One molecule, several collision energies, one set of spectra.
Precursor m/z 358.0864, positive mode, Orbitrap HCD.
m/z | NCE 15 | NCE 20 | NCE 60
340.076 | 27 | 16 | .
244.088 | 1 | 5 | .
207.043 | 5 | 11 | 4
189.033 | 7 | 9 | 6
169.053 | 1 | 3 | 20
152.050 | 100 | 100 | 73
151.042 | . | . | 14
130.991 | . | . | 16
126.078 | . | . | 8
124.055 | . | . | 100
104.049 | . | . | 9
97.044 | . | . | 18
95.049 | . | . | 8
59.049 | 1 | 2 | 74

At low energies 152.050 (C8H7FNO+) dominates the spectrum; 124.055 (C7H7FN+) does so at high energies.
So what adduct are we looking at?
[M+H]+
Top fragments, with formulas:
340.076 C14H15FN3O4S+; 152.050 C8H7FNO+; 130.991 C3H3N2O2S+; 124.055 C7H7FN+; 97.044 C6H6F+; 59.049 C3H7O+
Candidate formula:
C14H16FN3O5S
SMILES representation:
n1cc(S(=O)(=O)Nc2c(F)ccc(C)c2C(=O)O)cn1CCOC
